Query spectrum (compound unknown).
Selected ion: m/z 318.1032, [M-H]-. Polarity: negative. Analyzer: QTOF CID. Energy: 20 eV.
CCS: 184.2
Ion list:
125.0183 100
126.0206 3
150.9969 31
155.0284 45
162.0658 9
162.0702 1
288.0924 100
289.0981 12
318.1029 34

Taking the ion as [M-H]-, the neutral mass is 318.1032 + 1.0073 = 319.1105 Da.
Within 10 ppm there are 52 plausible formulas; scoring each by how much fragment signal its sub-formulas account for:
C14H17N5O2S +0.6 ppm, 100%
C13H19ClFN3O3 +1.8 ppm, 100%
C12H19FN3O4P +2.4 ppm, 100%
C11H15F2N5O4 +4.0 ppm, 100%
C16H18ClN3O2 +5.4 ppm, 100%
Product-ion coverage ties C14H17N5O2S with C11H15F2N5O4; formula assigned as C14H17N5O2S (+0.6 ppm, RDBE 9).
Fragment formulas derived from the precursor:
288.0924 C13H14N5OS-, loss of formaldehyde (CH2O)
162.0658 C8H8N3O-, loss of C6H8N2OS
155.0284 C6H7N2OS-, loss of C8H9N3O
150.9969 C6H3N2OS-, loss of C8H13N3O
125.0183 C5H5N2S-, loss of C9H11N3O2
Possible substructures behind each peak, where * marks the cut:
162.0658 *C(=O)NC1CCc2[nH]ncc2C1
155.0284 *Nc1nc2c(s1)COCC2
In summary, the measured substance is O=C(Nc1nc2c(s1)COCC2)NC1CCc2[nH]ncc2C1, of composition C14H17N5O2S.
